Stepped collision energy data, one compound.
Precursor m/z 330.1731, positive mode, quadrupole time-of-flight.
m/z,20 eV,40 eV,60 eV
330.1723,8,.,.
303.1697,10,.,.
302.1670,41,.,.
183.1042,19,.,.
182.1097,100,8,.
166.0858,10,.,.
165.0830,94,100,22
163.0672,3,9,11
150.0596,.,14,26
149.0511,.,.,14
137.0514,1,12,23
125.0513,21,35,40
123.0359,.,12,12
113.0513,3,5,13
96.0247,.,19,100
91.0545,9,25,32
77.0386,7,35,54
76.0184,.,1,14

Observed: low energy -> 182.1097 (C9H13FN3+) base peak; high energy -> 96.0247 (C5H3FN+) base peak.
Which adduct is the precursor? [M+H]+. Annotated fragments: 302.1670 C17H21FN3O+, 182.1097 C9H13FN3+, 165.0830 C9H10FN2+, 163.0672 C9H8FN2+, 150.0596 C8H7FN2+, 149.0511 C8H6FN2+, 137.0514 C7H6FN2+, 125.0513 C6H6FN2+. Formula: C17H20FN5O. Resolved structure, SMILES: C(CC1(CCC#C)N=N1)C(=O)NC1CCN(c2ncccc2F)C1. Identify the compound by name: 3-[3-(but-3-yn-1-yl)-3H-diazirin-3-yl]-N-[1-(3-fluoropyridin-2-yl)pyrrolidin-3-yl]propanamide.
